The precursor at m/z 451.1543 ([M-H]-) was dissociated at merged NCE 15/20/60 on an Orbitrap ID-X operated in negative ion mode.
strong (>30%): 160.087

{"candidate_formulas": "C24H25ClN4O3 (+0.1 ppm), C21H28N2O7S (-0.3 ppm), C19H28ClF3N4OS (-1.9 ppm), C16H23F3N6O6 (-3.4 ppm), C17H30ClFN6OS2 (+4.6 ppm); 132 CHNOPSFCl formulas within 5 ppm", "formula": "C24H25ClN4O3", "rdbe": "14", "smiles": "CC(=O)N1CCN(c2ccccc2CNC(=O)c2c(-c3ccccc3Cl)noc2C)CC1"}
